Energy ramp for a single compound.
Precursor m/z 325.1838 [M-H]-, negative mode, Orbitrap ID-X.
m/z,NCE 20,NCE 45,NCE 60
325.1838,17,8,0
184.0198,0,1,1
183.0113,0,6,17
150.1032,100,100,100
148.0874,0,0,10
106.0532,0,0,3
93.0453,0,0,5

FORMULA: C16H24F2N4O
SMILES: O=C(NCC1CCCCC1(F)F)N1CCC(c2cnc[nH]2)CC1
